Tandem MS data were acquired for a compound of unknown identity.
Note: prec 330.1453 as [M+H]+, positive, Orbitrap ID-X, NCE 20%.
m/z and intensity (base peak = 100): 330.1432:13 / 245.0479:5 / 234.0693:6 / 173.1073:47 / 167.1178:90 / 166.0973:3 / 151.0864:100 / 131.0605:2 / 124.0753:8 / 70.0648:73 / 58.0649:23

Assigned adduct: [M+H]+. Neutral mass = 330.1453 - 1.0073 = 329.1380 Da.
Note: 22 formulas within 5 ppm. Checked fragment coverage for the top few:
C17H19N3O4 +1.4 ppm, 97%
C14H20FN3O5 -2.1 ppm, 97%
C15H21F2N3OS +2.1 ppm, 98%
C12H20ClN7O2 +4.0 ppm, 97%
Tie-break: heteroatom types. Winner C17H19N3O4 (+1.4 ppm, RDBE 10); runner-up C15H21F2N3OS needs more element kinds.
Here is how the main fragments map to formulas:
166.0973 C8H12N3O+, loss of C9H8O3
151.0864 C8H11N2O+, loss of C9H9NO3
Which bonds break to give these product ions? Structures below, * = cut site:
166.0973 *NCc1nn(C)c2c1COCC2
151.0864 *Cc1nn(C)c2c1COCC2
Annotation: COC(=O)c1ccc(C(=O)NCc2nn(C)c3c2COCC3)cc1, C17H19N3O4
